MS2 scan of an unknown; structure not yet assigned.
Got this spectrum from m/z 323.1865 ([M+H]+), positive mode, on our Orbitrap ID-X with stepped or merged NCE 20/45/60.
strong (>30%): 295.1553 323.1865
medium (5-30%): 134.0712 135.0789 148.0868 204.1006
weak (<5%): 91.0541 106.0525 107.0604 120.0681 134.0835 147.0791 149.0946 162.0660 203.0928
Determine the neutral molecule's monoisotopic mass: 322.1794. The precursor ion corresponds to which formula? C19H23N4O+. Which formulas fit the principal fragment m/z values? 295.1553 C17H19N4O+, 135.0789 C7H9N3+, 134.0712 C7H8N3+. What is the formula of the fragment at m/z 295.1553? C17H19N4O+. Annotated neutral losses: C2H4 (ethylene) to 295.1553. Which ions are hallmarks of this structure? 91.0541 = benzyl/tropylium. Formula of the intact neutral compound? C19H22N4O. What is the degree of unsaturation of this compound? 11. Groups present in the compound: lactam; aniline nitrogen; benzene ring; piperazine; pyrimidine. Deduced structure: O=C1CN(c2cc(C3CCC3)ncn2)CCN1Cc1ccccc1.
